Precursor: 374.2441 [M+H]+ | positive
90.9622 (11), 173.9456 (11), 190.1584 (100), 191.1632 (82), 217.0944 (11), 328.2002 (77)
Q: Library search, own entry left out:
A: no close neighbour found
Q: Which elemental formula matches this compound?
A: C21H31N3O3
Q: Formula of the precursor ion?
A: C21H32N3O3+
Q: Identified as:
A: N-[2-(dimethylamino)-2-(furan-2-yl)ethyl]-3-acetamidoadamantane-1-carboxamide
Q: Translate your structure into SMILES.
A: CC(=O)NC12CC3CC(C1)CC(C(=O)NCC(c1ccco1)N(C)C)(C3)C2
Q: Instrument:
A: Bruker timsTOF Pro 2
Q: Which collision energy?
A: 40 eV
Q: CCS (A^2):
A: 199.7
